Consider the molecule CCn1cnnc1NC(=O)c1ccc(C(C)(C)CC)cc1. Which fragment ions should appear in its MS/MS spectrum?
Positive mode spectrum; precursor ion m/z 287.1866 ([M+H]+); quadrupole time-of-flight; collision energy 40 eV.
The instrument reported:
strong (>30%): 146.0731 175.1124 [C12H15O+]
medium (5-30%): 118.0782 [C9H10+] 160.0888
weak (<5%): 91.0545 105.0701 117.0703 [C9H9+] 132.0938 [C10H12+] 145.0656 [C10H9O+] 147.1171 [C11H15+]
